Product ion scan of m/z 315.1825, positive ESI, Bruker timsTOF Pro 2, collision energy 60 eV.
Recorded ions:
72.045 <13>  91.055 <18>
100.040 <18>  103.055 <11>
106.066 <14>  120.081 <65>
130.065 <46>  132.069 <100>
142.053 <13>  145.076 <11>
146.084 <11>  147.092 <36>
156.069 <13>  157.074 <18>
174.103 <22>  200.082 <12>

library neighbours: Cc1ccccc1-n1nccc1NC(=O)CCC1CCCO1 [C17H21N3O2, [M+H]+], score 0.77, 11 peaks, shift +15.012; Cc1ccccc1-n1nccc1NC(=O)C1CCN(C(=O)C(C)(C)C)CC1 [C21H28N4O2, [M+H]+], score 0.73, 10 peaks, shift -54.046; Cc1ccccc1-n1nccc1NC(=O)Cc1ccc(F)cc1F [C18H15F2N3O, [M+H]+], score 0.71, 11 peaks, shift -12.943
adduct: [M+H]+
neutral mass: 314.1743
formula: C17H22N4O2
fragments: 174.103 C10H12N3+, 100.040 C4H6NO2+, 91.055 C7H7+
smiles: CCCNC(=O)CCC(=O)Nc1ccnn1-c1ccccc1C
name: N'-[1-(2-methylphenyl)-1H-pyrazol-5-yl]-N-propylbutanediamide
